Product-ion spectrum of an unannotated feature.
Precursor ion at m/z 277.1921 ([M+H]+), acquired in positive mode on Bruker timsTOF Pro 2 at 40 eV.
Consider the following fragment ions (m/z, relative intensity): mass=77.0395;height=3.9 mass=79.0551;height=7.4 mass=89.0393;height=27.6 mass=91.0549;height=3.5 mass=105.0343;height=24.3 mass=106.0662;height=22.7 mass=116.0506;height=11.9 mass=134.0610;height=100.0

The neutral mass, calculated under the [M+H]+ assumption, is 277.1921 - 1.0073 = 276.1848 Da.
The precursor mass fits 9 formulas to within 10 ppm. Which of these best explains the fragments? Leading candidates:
C9H24N8S +1.3 ppm, 4%
C16H24N2O2 +3.8 ppm, 100%
C11H25ClN6 +6.9 ppm, 62%
C11H22F2N6 -9.3 ppm, 4%
C9H21FN8O +9.4 ppm, 4%
Top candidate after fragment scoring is C16H24N2O2 at +3.8 ppm with RDBE 6.
Consistent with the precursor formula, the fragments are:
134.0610 C8H8NO+, loss of C8H17NO
116.0506 C8H6N+, loss of C8H19NO2
106.0662 C7H8N+, loss of C9H17NO2
105.0343 C7H5O+, loss of C9H20N2O; benzoyl
91.0549 C7H7+, loss of C9H18N2O2; benzyl/tropylium
89.0393 C7H5+, loss of C9H20N2O2
79.0551 C6H7+, loss of C10H18N2O2
77.0395 C6H5+, loss of C10H20N2O2; phenyl
Pieces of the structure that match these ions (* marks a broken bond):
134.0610 *C(=O)c1ccc(CN)cc1
106.0662 *c1ccc(CN)cc1
105.0343 *C(=O)c1ccc(*)cc1
91.0549 *Cc1ccc(*)cc1
The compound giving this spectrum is 1-{4-[3-(2-methylpropyl)morpholine-4-carbonyl]phenyl}methanamine, C16H24N2O2, SMILES N1(C(=O)c2ccc(CN)cc2)CCOCC1CC(C)C.
